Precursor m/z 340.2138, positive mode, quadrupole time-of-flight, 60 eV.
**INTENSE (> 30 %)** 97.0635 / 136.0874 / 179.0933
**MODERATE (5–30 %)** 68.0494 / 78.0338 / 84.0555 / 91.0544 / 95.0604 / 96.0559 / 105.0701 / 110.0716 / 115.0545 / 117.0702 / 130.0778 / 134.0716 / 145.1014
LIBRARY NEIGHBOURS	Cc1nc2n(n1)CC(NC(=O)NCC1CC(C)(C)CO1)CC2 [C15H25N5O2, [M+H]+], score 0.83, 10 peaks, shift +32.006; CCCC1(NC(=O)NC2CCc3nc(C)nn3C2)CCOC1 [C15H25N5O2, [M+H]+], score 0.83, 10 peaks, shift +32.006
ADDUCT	[M+H]+
NEUTRAL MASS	339.2059
FORMULA	C19H25N5O
FRAGMENTS	179.0933 C8H11N4O+; 136.0874 C7H10N3+; 97.0635 C6H9O+
RDBE	10
SMILES	Cc1nc2n(n1)CC(NC(=O)NCC1(C)Cc3ccccc3C1)CC2
